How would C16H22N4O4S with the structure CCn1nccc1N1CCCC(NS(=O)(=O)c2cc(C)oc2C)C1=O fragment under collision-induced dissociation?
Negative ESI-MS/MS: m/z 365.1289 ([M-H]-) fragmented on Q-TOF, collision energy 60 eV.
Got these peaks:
Intense [30-100%] | 95.0504, 82.0411, 79.9810
Moderate [5-30%] | 93.0342, 159.0106, 151.0991
Faint [0-5%] | 174.0229, 177.1141
CCS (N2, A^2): 183.9
